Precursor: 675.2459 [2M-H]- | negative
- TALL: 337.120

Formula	C19H18N2O4
Precursor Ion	C38H35N4O8-
Fragments	337.120 C19H17N2O4-
Instrument	Bruker timsTOF Pro 2
Collision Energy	20 eV
Ccs	243.2
